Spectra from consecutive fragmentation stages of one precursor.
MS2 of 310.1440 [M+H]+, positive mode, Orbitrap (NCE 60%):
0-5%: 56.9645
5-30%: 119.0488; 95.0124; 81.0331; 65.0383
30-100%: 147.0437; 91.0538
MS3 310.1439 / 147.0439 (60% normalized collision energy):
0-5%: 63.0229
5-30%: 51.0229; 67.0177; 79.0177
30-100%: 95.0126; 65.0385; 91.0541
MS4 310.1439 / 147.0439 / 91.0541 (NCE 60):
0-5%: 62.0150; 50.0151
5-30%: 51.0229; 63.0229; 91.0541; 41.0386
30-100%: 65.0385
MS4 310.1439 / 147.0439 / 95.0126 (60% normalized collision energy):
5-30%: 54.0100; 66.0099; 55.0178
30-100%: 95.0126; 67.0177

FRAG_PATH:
C19H20NO3+, minus C10H13NO gives C9H7O2+, minus C2O2 gives C7H7+
C19H20NO3+, minus C10H13NO gives C9H7O2+, minus C4H4 gives C5H3O2+
FORMULA: C19H19NO3
SMILES: CCC(C(=O)NCc1ccc(-c2ccoc2)o1)c1ccccc1
